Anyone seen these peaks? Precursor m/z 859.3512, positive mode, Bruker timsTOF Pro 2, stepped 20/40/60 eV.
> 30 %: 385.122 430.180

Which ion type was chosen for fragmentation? [2M+H]+. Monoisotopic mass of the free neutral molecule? 429.1722. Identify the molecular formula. C22H27N3O4S.
